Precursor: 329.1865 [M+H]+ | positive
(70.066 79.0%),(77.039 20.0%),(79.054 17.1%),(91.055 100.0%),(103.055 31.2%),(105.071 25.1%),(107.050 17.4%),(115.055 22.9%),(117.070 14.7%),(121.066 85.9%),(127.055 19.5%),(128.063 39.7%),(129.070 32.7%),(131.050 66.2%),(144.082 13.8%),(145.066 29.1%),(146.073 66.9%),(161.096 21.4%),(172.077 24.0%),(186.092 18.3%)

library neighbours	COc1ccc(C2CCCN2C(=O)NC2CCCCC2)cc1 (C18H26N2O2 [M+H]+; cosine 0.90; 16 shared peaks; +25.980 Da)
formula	C19H24N2O3
fragments	146.073 C10H10O+, 131.050 C9H7O+, 129.070 C10H9+, 128.063 C10H8+, 121.066 C8H9O+, 103.055 C8H7+, 91.055 C7H7+, 70.066 C4H8N+
smiles	C1(=O)CC(C(=O)N2CCCC2c2cccc(OC)c2)CN1C1CC1
instrument	Bruker timsTOF Pro 2
collision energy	60 eV
ccs	180.6
